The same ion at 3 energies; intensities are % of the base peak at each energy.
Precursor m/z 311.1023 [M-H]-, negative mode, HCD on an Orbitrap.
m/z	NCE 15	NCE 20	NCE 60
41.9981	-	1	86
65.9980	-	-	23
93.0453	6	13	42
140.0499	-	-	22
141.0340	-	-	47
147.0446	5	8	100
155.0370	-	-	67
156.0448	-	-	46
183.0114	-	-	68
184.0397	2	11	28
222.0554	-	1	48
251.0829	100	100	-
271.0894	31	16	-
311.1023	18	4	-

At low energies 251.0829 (C15H11N2O2-) dominates the spectrum; 147.0446 (C9H7O2-) does so at high energies.
fragments	271.0894 C15H12FN2O2-, 251.0829 C15H11N2O2-, 156.0448 C10H6NO-, 155.0370 C10H5NO-, 147.0446 C9H7O2-, 141.0340 C10H5O-, 140.0499 C10H6N-, 93.0453 C5H5N2-
formula	C15H15F3N2O2
smiles	C(F)(F)(F)C1Oc2ccccc2CC1C(=O)NCCCC#N
